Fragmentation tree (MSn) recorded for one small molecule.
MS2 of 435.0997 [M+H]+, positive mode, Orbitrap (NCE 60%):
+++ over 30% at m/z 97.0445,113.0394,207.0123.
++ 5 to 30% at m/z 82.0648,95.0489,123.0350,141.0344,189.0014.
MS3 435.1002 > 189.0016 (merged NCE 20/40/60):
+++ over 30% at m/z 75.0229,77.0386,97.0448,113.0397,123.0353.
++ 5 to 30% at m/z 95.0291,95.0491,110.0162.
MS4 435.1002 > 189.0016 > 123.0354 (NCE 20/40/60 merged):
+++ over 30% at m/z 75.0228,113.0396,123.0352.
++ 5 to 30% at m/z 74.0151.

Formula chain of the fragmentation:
C18H19F4N2O4S+ -(C11H13F3N2O)-> C7H6FO3S+
Q: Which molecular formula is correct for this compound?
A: C18H18F4N2O4S
Q: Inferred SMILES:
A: COc1ccc(F)cc1S(=O)(=O)N1CCC(COc2cccc(C(F)(F)F)n2)C1
Q: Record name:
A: 2-{[1-(5-fluoro-2-methoxybenzenesulfonyl)pyrrolidin-3-yl]methoxy}-6-(trifluoromethyl)pyridine
